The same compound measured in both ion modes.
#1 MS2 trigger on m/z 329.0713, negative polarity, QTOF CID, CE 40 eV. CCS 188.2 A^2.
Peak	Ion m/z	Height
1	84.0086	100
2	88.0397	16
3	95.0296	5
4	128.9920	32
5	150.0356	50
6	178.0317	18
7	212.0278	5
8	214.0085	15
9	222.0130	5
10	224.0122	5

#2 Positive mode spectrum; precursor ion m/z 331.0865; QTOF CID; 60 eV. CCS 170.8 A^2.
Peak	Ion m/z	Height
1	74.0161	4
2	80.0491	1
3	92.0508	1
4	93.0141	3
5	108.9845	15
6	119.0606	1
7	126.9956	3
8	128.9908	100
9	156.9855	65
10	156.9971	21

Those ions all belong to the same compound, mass 330.0786 from 329.0713 as [M-H]-; 330.0792 from 331.0865 as [M+H]+.
- What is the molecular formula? C14H16ClFN2O4
- Which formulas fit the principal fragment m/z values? from the [M+H]+ precursor, 156.9855 C7H3ClFO+; 128.9908 C6H3ClF+; 108.9845 C6H2Cl+; 93.0141 C6H2F+
- Output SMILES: CN(CC(=O)O)C1CN(C(=O)c2cccc(F)c2Cl)CC1O
- Structure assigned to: 2-{[(4R)-1-(2-chloro-3-fluorobenzoyl)-4-hydroxypyrrolidin-3-yl](methyl)amino}acetic acid
